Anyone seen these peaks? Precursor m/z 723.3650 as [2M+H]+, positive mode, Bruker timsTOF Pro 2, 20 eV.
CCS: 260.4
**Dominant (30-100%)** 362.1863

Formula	C22H23N3O2
